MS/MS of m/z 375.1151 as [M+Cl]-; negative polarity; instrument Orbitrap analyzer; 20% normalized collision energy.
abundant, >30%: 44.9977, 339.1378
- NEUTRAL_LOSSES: ClH (hydrogen chloride) to 339.1378
- Anyone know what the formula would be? C16H24N2O4S
- In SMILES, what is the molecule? CC(C)NS(=O)(=O)c1ccc(C(=O)N2CCC(C)C(O)C2)cc1
